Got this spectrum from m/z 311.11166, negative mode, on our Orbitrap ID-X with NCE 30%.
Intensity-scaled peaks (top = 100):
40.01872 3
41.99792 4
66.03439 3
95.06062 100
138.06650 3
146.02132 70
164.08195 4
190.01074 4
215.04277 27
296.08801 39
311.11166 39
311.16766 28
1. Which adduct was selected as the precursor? [M-H]-
2. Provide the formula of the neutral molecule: C14H15F3N4O
3. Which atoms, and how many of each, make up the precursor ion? C14H14F3N4O-
4. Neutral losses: CH3 (a methyl radical) to 296.08801
5. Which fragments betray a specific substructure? 41.99792 = cyanate
6. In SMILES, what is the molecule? Cc1c(C(=O)NC(C)c2ccc(C(F)(F)F)nc2)cnn1C
